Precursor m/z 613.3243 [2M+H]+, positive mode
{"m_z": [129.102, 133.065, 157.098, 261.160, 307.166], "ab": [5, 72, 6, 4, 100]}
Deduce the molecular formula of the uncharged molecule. C16H22N2O4. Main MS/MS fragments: 307.166 C16H23N2O4+, 157.098 C7H13N2O2+, 133.065 C9H9O+. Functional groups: carboxylic acid, amide, alcohol, tertiary amine, benzene ring, pyrrolidine. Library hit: 2-{[(4R)-1-(3,4-dimethylbenzoyl)-4-hydroxypyrrolidin-3-yl](methyl)amino}acetic acid. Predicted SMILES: Cc1ccc(C(=O)N2CC(O)C(N(C)CC(=O)O)C2)cc1C. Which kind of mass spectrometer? Bruker timsTOF Pro 2. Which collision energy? 40 eV. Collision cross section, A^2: 240.8.
